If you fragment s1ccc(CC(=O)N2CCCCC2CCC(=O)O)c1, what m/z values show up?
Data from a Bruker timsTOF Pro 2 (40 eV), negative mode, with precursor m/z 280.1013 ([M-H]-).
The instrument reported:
110.097 113 C7H12N-
136.077 22 C8H10NO-
138.092 133 C8H12NO-
156.103 999 C8H14NO2-
CCS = 165.4
